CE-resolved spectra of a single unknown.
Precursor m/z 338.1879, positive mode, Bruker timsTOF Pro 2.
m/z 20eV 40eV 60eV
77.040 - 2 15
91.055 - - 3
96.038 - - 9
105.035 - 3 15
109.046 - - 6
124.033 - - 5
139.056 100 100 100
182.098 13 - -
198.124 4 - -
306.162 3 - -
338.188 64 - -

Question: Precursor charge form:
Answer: [M+H]+
Question: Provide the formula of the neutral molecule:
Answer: C17H24FN3O3
Question: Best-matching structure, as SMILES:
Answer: COc1ccc(CN(C)CC(=O)N2CCC(C(N)=O)CC2)cc1F
